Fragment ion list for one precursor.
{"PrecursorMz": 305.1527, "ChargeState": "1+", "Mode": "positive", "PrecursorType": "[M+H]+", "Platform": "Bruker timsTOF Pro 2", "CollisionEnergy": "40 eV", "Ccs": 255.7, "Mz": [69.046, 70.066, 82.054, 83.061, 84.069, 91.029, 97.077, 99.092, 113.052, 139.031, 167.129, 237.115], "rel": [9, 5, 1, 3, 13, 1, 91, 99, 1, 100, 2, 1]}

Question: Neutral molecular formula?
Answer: C14H17FN6O
Question: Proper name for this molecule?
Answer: N-(3-fluoropyridin-4-yl)-3-(1H-imidazol-2-yl)-4-methylpiperazine-1-carboxamide
Question: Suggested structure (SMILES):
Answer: CN1CCN(C(=O)Nc2ccncc2F)CC1c1ncc[nH]1
